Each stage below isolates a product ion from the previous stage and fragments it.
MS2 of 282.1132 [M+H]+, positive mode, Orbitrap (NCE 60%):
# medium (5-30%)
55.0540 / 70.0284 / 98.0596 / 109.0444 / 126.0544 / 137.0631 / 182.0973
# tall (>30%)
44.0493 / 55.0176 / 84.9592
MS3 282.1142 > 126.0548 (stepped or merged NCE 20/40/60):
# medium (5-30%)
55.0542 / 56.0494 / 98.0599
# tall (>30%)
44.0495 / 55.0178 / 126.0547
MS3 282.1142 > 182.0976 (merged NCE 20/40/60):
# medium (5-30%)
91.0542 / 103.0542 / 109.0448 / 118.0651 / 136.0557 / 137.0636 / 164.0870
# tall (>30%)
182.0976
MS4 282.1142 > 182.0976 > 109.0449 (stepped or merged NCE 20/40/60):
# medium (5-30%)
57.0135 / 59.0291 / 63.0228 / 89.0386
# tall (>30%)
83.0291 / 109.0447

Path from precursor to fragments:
C14H17FNO4+ -(C8H9FO2)-> C6H8NO2+
C14H17FNO4+ -(C4H4O3)-> C10H13FNO+ -(C3H7NO)-> C7H6F+
Question: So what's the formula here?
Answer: C14H16FNO4
Question: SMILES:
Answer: O=C(O)CCC(=O)N1CCOC(c2ccc(F)cc2)C1
